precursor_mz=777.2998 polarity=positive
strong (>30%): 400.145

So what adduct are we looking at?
[2M+Na]+
Deduce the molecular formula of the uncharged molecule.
C19H21F2N3O3
Instrument:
Bruker timsTOF Pro 2
Which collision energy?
20 eV
CCS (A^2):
260.7
